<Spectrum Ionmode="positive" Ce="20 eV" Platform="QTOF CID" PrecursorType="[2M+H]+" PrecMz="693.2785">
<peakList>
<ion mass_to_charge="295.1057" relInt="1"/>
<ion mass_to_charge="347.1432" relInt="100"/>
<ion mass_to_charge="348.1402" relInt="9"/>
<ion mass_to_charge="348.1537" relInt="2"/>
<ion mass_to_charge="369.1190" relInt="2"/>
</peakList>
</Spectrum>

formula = C16H16F2N6O
